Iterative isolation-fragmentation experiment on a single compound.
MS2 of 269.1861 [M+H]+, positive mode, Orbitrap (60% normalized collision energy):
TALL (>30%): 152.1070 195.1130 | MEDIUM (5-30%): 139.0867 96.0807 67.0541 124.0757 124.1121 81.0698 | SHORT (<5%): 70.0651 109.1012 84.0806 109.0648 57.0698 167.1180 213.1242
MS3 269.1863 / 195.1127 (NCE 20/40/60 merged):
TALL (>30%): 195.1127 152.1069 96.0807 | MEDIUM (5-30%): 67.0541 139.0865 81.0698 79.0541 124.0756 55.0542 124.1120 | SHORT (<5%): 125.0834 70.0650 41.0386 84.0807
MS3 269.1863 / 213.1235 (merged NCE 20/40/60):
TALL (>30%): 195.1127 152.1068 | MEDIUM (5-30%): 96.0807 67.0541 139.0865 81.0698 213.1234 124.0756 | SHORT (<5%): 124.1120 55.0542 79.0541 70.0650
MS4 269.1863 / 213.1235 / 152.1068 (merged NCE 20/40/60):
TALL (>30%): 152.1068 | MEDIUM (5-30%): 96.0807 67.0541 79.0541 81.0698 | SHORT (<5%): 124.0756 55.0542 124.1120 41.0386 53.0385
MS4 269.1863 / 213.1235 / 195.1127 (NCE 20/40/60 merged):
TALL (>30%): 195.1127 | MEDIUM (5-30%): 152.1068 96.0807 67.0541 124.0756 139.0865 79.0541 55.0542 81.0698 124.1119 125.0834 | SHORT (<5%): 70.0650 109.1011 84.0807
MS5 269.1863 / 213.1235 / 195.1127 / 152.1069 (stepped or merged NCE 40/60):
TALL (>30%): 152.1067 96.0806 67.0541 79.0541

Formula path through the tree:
C14H25N2O3+, minus C4H10O gives C10H15N2O2+
C14H25N2O3+, minus C4H8 gives C10H17N2O3+, minus CH3NO2 gives C9H14NO+
C14H25N2O3+, minus C4H8 gives C10H17N2O3+, minus H2O gives C10H15N2O2+, minus CHNO gives C9H14NO+
Formula	C14H24N2O3
Smiles	CC(C)(C)OC(=O)N1CCC2(CCCNC2=O)CC1
